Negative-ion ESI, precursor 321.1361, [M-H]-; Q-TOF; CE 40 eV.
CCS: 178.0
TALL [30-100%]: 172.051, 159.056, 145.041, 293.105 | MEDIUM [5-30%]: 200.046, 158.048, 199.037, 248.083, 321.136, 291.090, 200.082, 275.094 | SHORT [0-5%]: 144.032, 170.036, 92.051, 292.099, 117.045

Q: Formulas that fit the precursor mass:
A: C18H18N4O2 (+1.2 ppm), C10H19F5N4O2 (+1.7 ppm), C18H26OS2 (+2.7 ppm), C7H21ClF2N8O2 (-3.2 ppm), C13H24FN2O4P (-7.4 ppm); 39 CHNOPSFCl formulas within 10 ppm
Q: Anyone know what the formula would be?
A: C18H18N4O2
Q: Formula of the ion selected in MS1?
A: C18H17N4O2-
Q: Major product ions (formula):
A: 172.051 C9H6N3O-; 159.056 C9H7N2O-; 145.041 C8H5N2O-
Q: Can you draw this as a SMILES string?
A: CCN(Cc1nc2ccccc2c(=O)[nH]1)C(=O)c1ccnc(C)c1
